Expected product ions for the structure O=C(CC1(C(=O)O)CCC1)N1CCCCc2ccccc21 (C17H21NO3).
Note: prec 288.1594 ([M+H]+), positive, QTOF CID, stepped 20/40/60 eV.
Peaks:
medium | 77.0395 [C6H5+]	104.0501 [C7H6N+]	128.0500 [C9H6N+]	146.0607 [C9H8NO+]	174.0921 [C11H12NO+]	242.1549 [C16H20NO+]
tall | 132.0451 [C8H6NO+]	270.1499 [C17H20NO2+]
Collision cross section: 163.4
